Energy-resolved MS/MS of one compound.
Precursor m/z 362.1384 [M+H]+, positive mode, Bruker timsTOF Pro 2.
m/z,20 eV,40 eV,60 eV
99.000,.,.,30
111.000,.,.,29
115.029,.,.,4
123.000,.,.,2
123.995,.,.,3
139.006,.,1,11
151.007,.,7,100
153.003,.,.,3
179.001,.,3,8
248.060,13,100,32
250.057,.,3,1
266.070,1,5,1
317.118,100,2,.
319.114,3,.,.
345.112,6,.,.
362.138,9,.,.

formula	C17H20ClN5O2
smiles	CC(C)c1nc(C(=O)N2CCCC2C(N)=O)nn1-c1ccccc1Cl
